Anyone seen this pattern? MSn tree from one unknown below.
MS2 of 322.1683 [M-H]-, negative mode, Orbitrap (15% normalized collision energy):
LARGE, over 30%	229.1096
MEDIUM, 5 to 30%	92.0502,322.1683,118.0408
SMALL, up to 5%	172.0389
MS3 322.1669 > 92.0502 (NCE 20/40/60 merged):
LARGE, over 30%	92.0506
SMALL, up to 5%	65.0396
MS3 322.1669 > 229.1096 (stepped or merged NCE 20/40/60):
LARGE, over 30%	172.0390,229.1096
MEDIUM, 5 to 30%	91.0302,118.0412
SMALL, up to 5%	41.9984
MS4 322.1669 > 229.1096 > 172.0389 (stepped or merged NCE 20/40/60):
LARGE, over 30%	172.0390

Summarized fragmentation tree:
C18H20N5O- -(C12H14N4O)-> C6H6N-
C18H20N5O- -(C6H7N)-> C12H13N4O- -(C4H9)-> C8H4N4O-
What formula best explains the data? C18H21N5O
Translate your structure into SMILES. n1nc(C(CC(C)C)NC(=O)Nc2ccccc2)n2ccccc12
